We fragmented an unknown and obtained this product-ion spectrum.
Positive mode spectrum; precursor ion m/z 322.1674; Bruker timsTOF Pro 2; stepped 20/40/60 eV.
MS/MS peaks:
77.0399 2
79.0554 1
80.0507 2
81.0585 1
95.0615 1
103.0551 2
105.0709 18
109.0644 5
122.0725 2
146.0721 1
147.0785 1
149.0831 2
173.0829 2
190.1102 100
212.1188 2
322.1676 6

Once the [M+H]+ adduct is accounted for, M = 322.1674 - 1.0073 = 321.1601 Da.
Even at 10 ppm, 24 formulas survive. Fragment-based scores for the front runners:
C15H20FN5O2 +0.1 ppm, 100%
C16H24N3O2P -1.5 ppm, 100%
C17H24ClN3O -2.1 ppm, 99%
C18H19N5O +3.6 ppm, 100%
C15H23N5OS -6.9 ppm, 100%
Candidate C18H19N5O preferred (+3.6 ppm, RDBE 12); candidates such as C15H20FN5O2 achieve the same coverage only with more heteroatom kinds.
With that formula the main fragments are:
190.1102 C9H12N5+, loss of C9H8O
105.0709 C8H9+, loss of C10H11N5O
The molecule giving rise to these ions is Cc1cccc(CC(=O)Nc2cc(C)nn2-c2ccc(C)nn2)c1 (C18H19N5O).
